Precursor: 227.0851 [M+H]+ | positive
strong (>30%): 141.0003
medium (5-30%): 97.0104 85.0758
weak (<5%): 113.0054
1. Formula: C10H14N2O2S
2. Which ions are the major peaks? 141.0003 C6H5O2S+, 113.0054 C5H5OS+, 97.0104 C5H5S+, 85.0758 C4H9N2+
3. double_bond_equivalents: 5
4. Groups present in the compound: carboxylic acid; secondary amine; tertiary amine; piperazine; thiophene
5. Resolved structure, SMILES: O=C(O)c1ccc(CN2CCNCC2)s1
6. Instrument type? Orbitrap ID-X
7. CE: NCE 30%
